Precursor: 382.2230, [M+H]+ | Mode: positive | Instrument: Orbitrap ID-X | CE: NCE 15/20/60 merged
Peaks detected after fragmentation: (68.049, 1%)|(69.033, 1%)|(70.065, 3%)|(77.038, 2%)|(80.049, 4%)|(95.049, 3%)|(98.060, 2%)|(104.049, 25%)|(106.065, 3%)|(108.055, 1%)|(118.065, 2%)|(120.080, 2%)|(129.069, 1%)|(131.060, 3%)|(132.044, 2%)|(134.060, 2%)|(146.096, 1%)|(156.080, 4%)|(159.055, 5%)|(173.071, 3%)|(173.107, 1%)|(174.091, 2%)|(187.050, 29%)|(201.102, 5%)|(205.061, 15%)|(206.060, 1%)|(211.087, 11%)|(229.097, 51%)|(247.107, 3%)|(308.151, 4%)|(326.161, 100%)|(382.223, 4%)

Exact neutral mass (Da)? 381.2165
Calculated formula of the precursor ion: C21H28N5O2+
List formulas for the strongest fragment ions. 326.161 C17H20N5O2+, 229.097 C13H13N2O2+, 211.087 C13H11N2O+, 187.050 C10H7N2O2+, 104.049 C7H6N+
Which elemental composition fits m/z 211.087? C13H11N2O+
Name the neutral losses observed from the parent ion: C4H8 (butene) to 326.161
Elemental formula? C21H27N5O2
Ring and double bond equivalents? 11
Anyone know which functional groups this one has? amide; benzene ring; pyrazole
Putative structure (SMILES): CCCOc1cn(-c2ccccc2)nc1C(=O)Nc1cc(C)nn1C(C)(C)C
